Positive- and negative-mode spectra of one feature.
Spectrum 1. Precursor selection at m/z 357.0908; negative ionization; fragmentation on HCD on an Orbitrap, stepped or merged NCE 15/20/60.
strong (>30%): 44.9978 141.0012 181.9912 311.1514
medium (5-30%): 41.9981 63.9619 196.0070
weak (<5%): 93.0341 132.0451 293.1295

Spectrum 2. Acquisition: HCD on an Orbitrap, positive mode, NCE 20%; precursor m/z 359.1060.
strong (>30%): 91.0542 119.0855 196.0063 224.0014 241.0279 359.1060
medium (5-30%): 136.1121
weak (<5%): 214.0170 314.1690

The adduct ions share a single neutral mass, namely 358.0981 from 357.0908 as [M-H]-, 358.0987 from 359.1060 as [M+H]+.
Formula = C18H18N2O4S
Fragments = from the [M+H]+ precursor, 241.0279 C9H9N2O4S+; 224.0014 C9H6NO4S+; 196.0063 C8H6NO3S+; 119.0855 C9H11+; 91.0542 C7H7+
Name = 2-(1,1-dioxido-3-oxo-1,2-benzisothiazol-2(3H)-yl)-N-(1-methyl-2-phenylethyl)acetamide
Smiles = c1cccc2c1C(=O)N(CC(=O)NC(C)Cc1ccccc1)S2(=O)=O
